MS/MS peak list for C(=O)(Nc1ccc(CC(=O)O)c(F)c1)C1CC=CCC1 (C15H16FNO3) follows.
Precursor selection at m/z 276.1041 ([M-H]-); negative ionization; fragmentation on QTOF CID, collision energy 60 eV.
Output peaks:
strong [over 30%]: m/z 102.035, 120.046
medium [5 to 30%]: m/z 90.035, 104.051, 110.040
weak [up to 5%]: m/z 121.029, 121.035, 124.057, 136.018, 150.039, 159.031, 182.101
Collision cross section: 166.5
